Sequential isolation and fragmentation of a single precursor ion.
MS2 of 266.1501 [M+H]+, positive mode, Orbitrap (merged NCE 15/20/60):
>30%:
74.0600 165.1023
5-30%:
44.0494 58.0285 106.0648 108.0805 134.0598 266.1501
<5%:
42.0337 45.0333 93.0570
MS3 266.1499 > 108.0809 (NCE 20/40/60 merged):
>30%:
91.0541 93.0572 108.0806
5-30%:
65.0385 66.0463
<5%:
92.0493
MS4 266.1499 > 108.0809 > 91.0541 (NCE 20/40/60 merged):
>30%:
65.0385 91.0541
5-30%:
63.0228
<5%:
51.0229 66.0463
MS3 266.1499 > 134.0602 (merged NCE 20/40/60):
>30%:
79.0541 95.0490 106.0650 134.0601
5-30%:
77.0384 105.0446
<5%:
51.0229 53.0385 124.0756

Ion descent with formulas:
C13H20N3O3+ -(C6H10N2O3)-> C7H10N+ -(H3N)-> C7H7+
C13H20N3O3+ -(C5H12N2O2)-> C8H8NO+
1. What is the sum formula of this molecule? C13H19N3O3
2. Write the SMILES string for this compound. CNC(=O)c1ccc(NC(=O)C(N)COC)c(C)c1
